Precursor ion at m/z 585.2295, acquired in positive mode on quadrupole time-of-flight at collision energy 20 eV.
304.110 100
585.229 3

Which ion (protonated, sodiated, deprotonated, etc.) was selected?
[2M+Na]+
Determine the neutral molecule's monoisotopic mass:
281.1198
Based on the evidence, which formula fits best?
C13H19N3O2S
